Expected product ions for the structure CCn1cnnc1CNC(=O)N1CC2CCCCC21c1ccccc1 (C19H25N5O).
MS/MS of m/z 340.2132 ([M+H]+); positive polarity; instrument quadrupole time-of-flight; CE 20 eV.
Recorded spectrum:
Peak m/z & I % & assignment \\
98.072 & 5 & C4H8N3+ \\
110.072 & 5 & C5H8N3+ \\
127.098 & 100 & C5H11N4+ \\
153.078 & 62 & C6H9N4O+ \\
170.104 & 3 & C6H12N5O+ \\
171.116 & 4 & C13H15+ \\
182.104 & 11 & C7H12N5O+ \\
188.144 & 13 & C13H18N+ \\
340.213 & 19 & C19H26N5O+ \\
CCS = 179.0
